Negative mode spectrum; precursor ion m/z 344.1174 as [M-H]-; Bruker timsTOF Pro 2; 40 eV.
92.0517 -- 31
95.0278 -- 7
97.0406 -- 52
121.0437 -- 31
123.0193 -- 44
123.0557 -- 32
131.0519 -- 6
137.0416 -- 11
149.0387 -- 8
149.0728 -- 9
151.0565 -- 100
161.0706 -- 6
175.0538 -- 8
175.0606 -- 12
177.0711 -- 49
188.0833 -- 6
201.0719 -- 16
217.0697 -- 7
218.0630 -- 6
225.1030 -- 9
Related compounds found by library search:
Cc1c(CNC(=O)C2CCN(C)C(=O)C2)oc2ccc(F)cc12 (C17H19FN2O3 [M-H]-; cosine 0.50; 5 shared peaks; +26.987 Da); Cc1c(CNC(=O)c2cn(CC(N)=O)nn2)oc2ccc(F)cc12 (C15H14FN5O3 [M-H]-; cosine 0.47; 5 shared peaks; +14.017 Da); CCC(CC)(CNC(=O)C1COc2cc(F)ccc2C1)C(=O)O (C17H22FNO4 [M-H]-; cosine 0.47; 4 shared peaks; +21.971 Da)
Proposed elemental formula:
C16H16FN5O3
What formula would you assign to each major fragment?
218.0630 C12H9FNO2-, 151.0565 C9H8FO-, 137.0416 C8H6FO-, 123.0193 C5H3N2O2-
So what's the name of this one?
1-(carbamoylmethyl)-N-[1-(5-fluoro-3-methyl-1-benzofuran-2-yl)ethyl]-1H-1,2,3-triazole-4-carboxamide
Identify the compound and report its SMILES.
n1nc(C(=O)NC(C)c2oc3ccc(F)cc3c2C)cn1CC(N)=O
